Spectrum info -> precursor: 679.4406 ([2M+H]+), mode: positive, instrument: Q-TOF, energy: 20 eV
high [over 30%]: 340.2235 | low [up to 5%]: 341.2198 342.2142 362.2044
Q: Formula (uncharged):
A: C18H25N7
Q: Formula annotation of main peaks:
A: 340.2235 C18H26N7+
